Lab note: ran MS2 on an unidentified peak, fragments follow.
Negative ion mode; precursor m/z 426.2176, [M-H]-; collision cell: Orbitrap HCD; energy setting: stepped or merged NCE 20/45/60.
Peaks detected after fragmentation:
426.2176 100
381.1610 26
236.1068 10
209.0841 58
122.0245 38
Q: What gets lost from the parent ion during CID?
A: C2H7N (dimethylamine or ethylamine) to 381.1610
Q: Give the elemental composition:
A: C27H29N3O2
Q: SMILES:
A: CN(C)C1CCCN(C(=O)c2ccc(NC(=O)c3ccccc3C)cc2)c2ccccc21
Q: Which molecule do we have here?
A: Mozavaptan
